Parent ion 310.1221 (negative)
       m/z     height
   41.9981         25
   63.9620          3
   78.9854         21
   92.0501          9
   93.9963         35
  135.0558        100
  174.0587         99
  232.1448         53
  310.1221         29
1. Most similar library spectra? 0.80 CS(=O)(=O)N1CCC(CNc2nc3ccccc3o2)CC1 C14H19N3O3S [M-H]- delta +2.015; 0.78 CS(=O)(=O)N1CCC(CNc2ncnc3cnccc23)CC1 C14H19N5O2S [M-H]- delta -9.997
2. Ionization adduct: [M-H]-
3. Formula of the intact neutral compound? C14H21N3O3S
4. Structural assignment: Cc1ncccc1C(=O)NCC1CCN(S(C)(=O)=O)CC1
5. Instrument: Orbitrap ID-X
6. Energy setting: NCE 30
